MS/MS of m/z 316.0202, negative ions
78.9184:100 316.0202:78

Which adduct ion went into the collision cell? [M-H]-. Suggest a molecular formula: C13H12BrN5. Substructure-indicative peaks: 78.9184 = bromide. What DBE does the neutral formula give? 10. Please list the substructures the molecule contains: benzene ring; pyrazole; pyrimidine; aryl bromide. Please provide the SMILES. Cn1ncc2c(NCc3cccc(Br)c3)ncnc21. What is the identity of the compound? N-[(3-bromophenyl)methyl]-1-methyl-1H-pyrazolo[3,4-d]pyrimidin-4-amine. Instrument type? Orbitrap ID-X. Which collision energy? stepped or merged NCE 20/45/60.
